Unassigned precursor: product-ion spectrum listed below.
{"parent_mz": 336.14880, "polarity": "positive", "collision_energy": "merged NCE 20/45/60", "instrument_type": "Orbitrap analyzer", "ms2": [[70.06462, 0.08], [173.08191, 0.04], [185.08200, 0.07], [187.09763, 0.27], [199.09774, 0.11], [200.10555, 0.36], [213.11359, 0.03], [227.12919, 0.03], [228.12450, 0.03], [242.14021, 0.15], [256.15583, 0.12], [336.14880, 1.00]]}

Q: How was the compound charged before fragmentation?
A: [M+H]+
Q: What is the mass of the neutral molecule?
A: 335.1416
Q: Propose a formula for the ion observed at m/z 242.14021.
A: C13H16N5+
Q: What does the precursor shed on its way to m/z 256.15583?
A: CH4O2S
Q: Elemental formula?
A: C15H21N5O2S
Q: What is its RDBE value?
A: 8
Q: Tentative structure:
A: Cc1nc(N2CCC(N(C)S(C)(=O)=O)CC2)c2ccncc2n1
